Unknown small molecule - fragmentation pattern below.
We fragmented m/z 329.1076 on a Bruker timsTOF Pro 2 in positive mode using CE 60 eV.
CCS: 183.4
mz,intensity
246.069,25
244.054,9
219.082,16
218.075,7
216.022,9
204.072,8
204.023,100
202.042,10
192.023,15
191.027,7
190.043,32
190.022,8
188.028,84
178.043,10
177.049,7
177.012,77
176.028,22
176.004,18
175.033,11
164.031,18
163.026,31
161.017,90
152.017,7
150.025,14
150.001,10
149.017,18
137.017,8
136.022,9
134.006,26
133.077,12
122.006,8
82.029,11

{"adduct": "[M+H]+", "formula": "C16H16N4O2S", "smiles": "Cc1cc(C(=O)Nc2ccc3nc(N4CCCC4)sc3c2)on1"}
